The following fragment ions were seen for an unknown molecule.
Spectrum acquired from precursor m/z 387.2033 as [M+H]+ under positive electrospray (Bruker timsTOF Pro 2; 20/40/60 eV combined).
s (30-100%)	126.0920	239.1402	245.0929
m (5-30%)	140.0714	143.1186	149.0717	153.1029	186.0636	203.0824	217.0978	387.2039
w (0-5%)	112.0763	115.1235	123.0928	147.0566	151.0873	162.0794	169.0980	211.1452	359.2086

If [M+H]+ is correct, the neutral compound is 387.2033 - 1.0073 = 386.1960 Da.
Searched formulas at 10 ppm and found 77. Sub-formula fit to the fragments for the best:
C11H28FN8O4P +1.3 ppm, 88%
C20H26N4O4 +1.6 ppm, 97%
C10H24F2N10O4 +2.6 ppm, 92%
C15H27ClN8O2 +3.8 ppm, 91%
C14H27N8O3P +4.3 ppm, 90%
Consensus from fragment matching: C20H26N4O4 (+1.6 ppm error, RDBE 10).
Fragment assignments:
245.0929 C13H13N2O3+, loss of C7H14N2O
217.0978 C12H13N2O2+, loss of C8H14N2O2
203.0824 C11H11N2O2+, loss of C9H16N2O2
153.1029 C8H13N2O+, loss of C12H14N2O3
149.0717 C8H9N2O+, loss of C12H18N2O3
140.0714 C7H10NO2+, loss of C13H17N3O2
126.0920 C7H12NO+, loss of C13H15N3O3
The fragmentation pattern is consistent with COc1ccc(-c2noc(CCCC(=O)N3CCN(C)C(=O)C3(C)C)n2)cc1, formula C20H26N4O4.
